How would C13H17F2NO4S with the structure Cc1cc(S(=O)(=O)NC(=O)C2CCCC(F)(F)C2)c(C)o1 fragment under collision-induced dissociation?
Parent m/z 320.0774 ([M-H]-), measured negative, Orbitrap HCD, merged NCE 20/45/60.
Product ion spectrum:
• 320.077, 100 <C13H16F2NO4S->
• 41.998, 28 <CNO->
• 300.071, 6 <C13H15FNO4S->
• 142.067, 5
• 79.981, 5 <H2NO2S->
• 93.034, 4 <C6H5O->
• 174.022, 4 <C6H8NO3S->
• 120.045, 3 <C7H6NO->
• 95.050, 2 <C6H7O->
